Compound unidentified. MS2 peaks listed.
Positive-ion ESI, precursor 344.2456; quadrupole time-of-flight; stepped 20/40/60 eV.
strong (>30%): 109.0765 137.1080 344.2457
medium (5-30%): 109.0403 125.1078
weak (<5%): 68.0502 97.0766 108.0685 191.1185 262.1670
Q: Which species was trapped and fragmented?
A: [M+H]+
Q: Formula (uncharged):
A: C19H29N5O
Q: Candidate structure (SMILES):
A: CCn1nc(C)c(CNC(=O)c2cnn(C3CCCCC3)c2C)c1C
